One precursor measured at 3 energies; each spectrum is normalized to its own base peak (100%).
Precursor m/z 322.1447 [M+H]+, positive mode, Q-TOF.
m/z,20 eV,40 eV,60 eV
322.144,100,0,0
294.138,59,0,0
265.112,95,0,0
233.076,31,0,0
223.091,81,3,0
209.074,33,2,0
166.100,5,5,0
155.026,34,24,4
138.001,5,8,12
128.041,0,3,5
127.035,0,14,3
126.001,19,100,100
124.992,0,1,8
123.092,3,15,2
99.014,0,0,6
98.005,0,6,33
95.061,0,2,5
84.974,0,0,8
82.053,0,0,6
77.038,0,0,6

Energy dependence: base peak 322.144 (C13H20N7OS+) at low CE -> 126.001 (C5H4NOS+) at high CE.
1. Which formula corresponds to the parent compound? C13H19N7OS
2. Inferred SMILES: NCCc1nc(C(=O)N2CCCC(Cc3nnn[nH]3)C2)cs1
